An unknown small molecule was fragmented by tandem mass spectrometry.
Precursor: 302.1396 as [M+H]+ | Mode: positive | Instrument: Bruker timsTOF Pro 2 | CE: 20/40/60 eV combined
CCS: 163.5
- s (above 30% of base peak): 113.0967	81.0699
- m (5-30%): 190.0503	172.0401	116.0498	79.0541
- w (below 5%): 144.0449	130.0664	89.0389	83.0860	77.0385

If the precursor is [M+H]+, then M = 302.1396 - 1.0073 = 301.1323 Da.
We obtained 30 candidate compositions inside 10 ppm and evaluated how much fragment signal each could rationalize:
C10H19N7O2S +0.8 ppm, 90%
C17H19NO4 +3.0 ppm, 99%
C15H21F2NOS +3.8 ppm, 91%
For C17H19NO4, m/z 172.0401 corresponds to C10H6NO2+; C15H21F2NOS offers no such fragment.
In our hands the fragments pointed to C17H19NO4: +3.0 ppm, RDBE 9.
Assign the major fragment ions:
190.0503 C10H8NO3+, loss of C7H12O
172.0401 C10H6NO2+, loss of C7H14O2
113.0967 C7H13O+, loss of C10H7NO3
81.0699 C6H9+, loss of C11H11NO4
79.0541 C6H7+, loss of C11H13NO4
Bond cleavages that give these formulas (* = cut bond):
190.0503 *OC(=O)c1coc(-c2ccccc2)n1
172.0401 *C(=O)c1coc(-c2ccccc2)n1
113.0967 *C1CCCCC1OC
81.0699 *C1CCCCC1*
Conclusion: 2-methoxycyclohexyl 2-phenyl-1,3-oxazole-4-carboxylate, C17H19NO4, c1cccc(-c2nc(C(=O)OC3CCCCC3OC)co2)c1.
